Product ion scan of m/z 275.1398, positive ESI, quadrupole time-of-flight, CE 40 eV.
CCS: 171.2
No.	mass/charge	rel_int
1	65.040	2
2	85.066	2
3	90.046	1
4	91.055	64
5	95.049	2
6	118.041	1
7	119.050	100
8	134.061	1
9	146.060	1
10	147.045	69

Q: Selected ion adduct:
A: [M+H]+
Q: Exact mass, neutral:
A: 274.1317
Q: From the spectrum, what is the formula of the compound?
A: C15H18N2O3
Q: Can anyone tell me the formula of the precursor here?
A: C15H19N2O3+
Q: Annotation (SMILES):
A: CC1NC(=O)CCC1NC(=O)c1ccc2c(c1)COC2
